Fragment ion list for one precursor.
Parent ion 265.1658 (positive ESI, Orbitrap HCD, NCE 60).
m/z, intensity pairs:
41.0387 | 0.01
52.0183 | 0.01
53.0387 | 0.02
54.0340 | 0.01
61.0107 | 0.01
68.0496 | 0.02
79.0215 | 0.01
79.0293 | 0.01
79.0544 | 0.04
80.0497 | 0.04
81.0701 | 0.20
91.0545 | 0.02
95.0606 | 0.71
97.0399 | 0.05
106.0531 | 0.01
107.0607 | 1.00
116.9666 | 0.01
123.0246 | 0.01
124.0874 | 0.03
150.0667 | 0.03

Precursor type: [M+H]+
Which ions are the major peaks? 107.0607 C6H7N2+; 95.0606 C5H7N2+; 81.0701 C6H9+
Fragment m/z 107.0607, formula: C6H7N2+
Identify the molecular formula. C13H20N4O2
Q: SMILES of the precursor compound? O=C(NCCc1cnccn1)NC1CCC(O)CC1
